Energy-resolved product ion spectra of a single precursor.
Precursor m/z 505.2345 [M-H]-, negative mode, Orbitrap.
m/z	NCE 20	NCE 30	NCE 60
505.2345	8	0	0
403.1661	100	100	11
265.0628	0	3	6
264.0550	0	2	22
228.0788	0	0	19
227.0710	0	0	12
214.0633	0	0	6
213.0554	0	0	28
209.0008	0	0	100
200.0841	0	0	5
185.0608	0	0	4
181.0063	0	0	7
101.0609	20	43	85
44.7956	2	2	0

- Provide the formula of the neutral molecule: C28H39ClO6
- Chemical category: Carbonyl compounds
- SMILES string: Cc1c(Cl)c(O)c(CC=C(C)C(CC2(C)C(C)CCC(=O)C2C)OC(=O)CC(C)C)c(O)c1C=O
- Name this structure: Cylindrol A4
